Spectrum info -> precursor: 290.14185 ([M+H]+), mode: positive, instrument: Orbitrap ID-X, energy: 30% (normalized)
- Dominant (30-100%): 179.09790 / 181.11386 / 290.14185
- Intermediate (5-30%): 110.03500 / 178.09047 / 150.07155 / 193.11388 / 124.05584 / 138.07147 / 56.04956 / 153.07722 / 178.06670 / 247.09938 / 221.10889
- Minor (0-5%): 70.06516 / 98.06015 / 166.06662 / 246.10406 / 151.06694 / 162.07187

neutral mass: 289.1339
precursor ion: C14H17FN5O+
formula: C14H16FN5O
smiles: O=C(Cn1cncn1)N1CCN(c2ccccc2F)CC1
